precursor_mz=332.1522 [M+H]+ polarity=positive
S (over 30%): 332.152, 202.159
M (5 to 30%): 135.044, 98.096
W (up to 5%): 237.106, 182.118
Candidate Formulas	C18H22ClN3O (-0.7 ppm), C12H23F2NO7 (+2.0 ppm), C13H19F2N5O3 (-2.0 ppm), C11H19ClFN9 (+4.0 ppm); 19 CHNOPSFCl formulas within 5 ppm
Formula	C18H22ClN3O
Smiles	Clc1cnc(OC2CCN(CCCc3ccccc3)CC2)nc1
Instrument	Orbitrap ID-X
Collision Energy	NCE 20%
